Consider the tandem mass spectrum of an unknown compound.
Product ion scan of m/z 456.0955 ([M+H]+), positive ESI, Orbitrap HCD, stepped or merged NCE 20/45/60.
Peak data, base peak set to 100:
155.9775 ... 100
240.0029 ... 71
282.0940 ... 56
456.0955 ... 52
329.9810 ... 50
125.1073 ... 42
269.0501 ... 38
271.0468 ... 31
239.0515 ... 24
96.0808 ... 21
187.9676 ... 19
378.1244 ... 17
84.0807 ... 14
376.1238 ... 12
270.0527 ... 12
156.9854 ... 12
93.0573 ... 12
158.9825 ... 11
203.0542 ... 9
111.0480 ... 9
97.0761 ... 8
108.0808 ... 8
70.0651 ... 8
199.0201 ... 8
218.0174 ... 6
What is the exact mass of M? 455.0882. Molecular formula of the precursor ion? C20H21ClF2N3O3S+. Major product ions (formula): 329.9810 C13H7ClF2NO3S+, 125.1073 C7H13N2+, 96.0808 C6H10N+, 93.0573 C6H7N+, 84.0807 C5H10N+. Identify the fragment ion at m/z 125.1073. C7H13N2+. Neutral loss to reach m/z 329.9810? C7H14N2. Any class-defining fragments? 70.0651 = pyrrolinium (proline/pyrrolidine immonium). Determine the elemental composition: C20H20ClF2N3O3S. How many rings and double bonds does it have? 11. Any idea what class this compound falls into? Benzenoids > Benzene and substituted derivatives > Sulfanilides. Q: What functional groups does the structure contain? amide; tertiary amine; aniline nitrogen; sulfonamide; benzene ring; piperazine; pyrrolidine. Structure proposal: O=C(c1cc(S(=O)(=O)Nc2ccccc2F)c(F)cc1Cl)N1CCN2CCCC2C1.
